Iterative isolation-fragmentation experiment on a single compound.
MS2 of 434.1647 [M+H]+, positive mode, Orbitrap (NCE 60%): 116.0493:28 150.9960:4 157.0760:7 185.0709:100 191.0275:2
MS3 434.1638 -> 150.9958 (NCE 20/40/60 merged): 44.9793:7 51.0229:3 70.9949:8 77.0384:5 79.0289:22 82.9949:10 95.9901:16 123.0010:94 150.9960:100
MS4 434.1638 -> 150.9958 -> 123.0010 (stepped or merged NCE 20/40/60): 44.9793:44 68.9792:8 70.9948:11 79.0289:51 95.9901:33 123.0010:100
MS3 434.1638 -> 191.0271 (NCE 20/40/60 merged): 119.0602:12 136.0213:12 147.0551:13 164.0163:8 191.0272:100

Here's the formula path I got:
C23H24N5O2S+ -(C17H21N3O)-> C6H3N2OS+ -(CO)-> C5H3N2S+
C23H24N5O2S+ -(C14H17N3O)-> C9H7N2OS+
Q: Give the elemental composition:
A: C23H23N5O2S
Q: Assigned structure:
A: Cn1nc(-c2ccccc2)cc1C(=O)N1CCCC(Cc2nc(-c3ccsc3)no2)C1
